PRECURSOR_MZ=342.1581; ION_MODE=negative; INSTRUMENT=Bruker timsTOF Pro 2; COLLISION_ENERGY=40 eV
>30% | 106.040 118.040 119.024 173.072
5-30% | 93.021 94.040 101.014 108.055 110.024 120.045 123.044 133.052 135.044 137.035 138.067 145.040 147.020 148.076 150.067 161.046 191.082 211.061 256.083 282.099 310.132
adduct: [M-H]-
formula: C17H21N5O3
rdbe: 10
smiles: COC1CC(c2ncn[nH]2)N(C(=O)c2ccnc(OC3CCC3)c2)C1
